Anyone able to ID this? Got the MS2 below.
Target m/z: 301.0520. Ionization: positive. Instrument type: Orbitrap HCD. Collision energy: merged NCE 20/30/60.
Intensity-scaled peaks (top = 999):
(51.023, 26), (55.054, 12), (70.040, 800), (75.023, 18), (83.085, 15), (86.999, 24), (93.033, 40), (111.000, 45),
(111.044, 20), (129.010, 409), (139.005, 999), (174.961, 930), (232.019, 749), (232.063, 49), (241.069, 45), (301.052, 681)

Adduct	[M+H]+
Formula	C11H13ClN4O2S
Smiles	c1(Cl)ccc(S(=O)(=O)NCC(C)n2cncn2)cc1
